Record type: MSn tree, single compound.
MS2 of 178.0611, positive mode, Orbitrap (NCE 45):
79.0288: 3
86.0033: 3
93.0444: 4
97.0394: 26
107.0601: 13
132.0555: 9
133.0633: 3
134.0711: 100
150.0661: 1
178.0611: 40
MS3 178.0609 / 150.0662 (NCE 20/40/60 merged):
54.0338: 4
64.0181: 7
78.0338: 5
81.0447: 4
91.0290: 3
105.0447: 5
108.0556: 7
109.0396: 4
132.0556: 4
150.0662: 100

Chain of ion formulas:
C8H8N3O2+, minus CO gives C7H8N3O+
Which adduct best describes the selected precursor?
[M+H]+
Suggest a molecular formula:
C8H7N3O2
Proposed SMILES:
Cc1nc2ncccn2c1C(=O)O
